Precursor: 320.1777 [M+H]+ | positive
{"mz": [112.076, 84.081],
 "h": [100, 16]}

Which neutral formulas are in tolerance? C14H23F2N3O3 (-1.0 ppm), C17H22FN3O2 (+2.6 ppm), C17H25N3OS (-4.4 ppm), C11H24F3N3O4 (-4.6 ppm), C12H20F3N7 (-8.8 ppm); 22 CHNOPSFCl formulas within 10 ppm
Top-ranked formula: C17H22FN3O2
Rings/DBs: 8
Detected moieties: amide, lactam, aniline nitrogen, benzene ring, pyrrolidine, aryl fluoride
Compound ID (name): N-[2-fluoro-6-(pyrrolidin-1-yl)phenyl]-1-methyl-6-oxopiperidine-2-carboxamide
SMILES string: CN1C(=O)CCCC1C(=O)Nc1c(F)cccc1N1CCCC1
Which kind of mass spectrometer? Bruker timsTOF Pro 2
CE: 40 eV
Collision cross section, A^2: 173.2
